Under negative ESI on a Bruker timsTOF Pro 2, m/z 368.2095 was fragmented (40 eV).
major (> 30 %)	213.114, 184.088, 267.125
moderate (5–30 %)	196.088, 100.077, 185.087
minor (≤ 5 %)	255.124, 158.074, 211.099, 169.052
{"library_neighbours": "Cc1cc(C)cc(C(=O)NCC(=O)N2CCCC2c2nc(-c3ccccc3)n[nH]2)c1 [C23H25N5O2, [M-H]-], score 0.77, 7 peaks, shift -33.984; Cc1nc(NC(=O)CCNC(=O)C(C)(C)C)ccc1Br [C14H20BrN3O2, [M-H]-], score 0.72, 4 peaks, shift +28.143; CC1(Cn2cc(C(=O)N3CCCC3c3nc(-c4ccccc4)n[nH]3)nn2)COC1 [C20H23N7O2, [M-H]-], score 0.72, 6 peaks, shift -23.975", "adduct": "[M-H]-", "candidate_formulas": "C20H27N5O2 (+0.8 ppm), C14H33Cl2N7 (-1.8 ppm), C12H31N7O4S (+2.6 ppm), C20H32FNO2S (+8.1 ppm); 33 CHNOPSFCl formulas within 10 ppm", "formula": "C20H27N5O2", "fragments": "267.125 C15H15N4O-, 213.114 C12H13N4-, 184.088 C11H10N3-", "smiles": "n1c(-c2ccccc2)n[nH]c1C1CCCN1C(=O)CCNC(=O)CC(C)C"}
